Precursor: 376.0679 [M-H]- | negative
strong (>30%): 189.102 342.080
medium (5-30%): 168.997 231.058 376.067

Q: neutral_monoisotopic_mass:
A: 377.0765
Q: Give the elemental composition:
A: C18H17ClFN3OS
Q: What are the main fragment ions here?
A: 189.102 C11H13N2O-
Q: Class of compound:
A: Halobenzenes
Q: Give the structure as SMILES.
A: Cc1ccc(C2CC2C(=O)NNC(=S)Nc2ccc(F)c(Cl)c2)cc1
Q: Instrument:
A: Orbitrap ID-X
Q: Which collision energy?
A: 15% (normalized)
